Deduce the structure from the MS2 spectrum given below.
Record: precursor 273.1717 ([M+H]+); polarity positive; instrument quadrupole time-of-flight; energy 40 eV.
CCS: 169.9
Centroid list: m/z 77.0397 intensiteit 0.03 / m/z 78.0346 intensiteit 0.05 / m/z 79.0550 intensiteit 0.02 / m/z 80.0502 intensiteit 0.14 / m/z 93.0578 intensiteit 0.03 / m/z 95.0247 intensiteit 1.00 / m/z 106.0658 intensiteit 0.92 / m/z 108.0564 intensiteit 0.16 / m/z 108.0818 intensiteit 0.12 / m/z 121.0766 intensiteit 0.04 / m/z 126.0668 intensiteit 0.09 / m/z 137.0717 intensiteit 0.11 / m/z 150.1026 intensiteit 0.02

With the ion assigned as [M+H]+, the free molecule has mass 273.1717 - 1.0073 = 272.1644.
10 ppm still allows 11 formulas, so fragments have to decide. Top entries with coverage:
C12H21FN4O2 -1.6 ppm, 98%
C15H20N4O +2.6 ppm, 98%
C12H24N4OS -9.8 ppm, 98%
Result: C15H20N4O (+2.6 ppm, RDBE 8). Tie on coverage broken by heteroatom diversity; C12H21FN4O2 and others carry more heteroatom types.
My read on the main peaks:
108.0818 C7H10N+, loss of C8H11N3O
108.0564 C5H6N3+, loss of C10H15NO
106.0658 C7H8N+, loss of C8H13N3O
95.0247 C4H3N2O+, loss of C11H18N2
80.0502 C5H6N+, loss of C10H15N3O
Which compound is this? N-methyl-1-(propan-2-yl)-N-[1-(pyridin-3-yl)ethyl]-1H-pyrazole-5-carboxamide, C15H20N4O, SMILES CC(c1cccnc1)N(C)C(=O)c1ccnn1C(C)C.
